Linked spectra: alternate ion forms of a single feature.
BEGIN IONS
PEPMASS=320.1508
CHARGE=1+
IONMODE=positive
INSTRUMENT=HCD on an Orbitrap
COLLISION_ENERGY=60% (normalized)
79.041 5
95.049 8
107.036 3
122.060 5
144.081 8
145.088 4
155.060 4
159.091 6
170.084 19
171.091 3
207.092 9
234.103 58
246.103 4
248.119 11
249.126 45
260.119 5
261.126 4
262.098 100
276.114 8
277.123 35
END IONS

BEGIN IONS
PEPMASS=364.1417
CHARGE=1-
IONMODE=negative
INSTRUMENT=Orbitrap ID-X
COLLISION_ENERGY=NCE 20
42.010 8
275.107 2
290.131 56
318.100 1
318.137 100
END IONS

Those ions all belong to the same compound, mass 319.1435 from 320.1508 as [M+H]+; 319.1435 from 364.1417 as [M+HCOO]-.
Formula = C18H17N5O
Fragments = from the [M+H]+ precursor, 145.088 C10H11N+, 144.081 C10H10N+, 95.049 C6H7O+
Smiles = COc1ccc(-n2nnnc2-c2c[nH]c3c(C)c(C)ccc23)cc1
